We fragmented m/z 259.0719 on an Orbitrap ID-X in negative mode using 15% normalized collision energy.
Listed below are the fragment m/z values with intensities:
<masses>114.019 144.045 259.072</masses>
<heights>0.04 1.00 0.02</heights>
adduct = [M-H]-
candidate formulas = C8H13ClN6O2 (+1.2 ppm), C13H12N2O4 (-2.0 ppm), C13H15ClF2O (+4.7 ppm); 10 CHNOPSFCl formulas within 5 ppm
formula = C13H12N2O4
groups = carboxylic acid; amide; benzene ring
smiles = CC(NC(=O)c1cc(-c2ccccc2)on1)C(=O)O
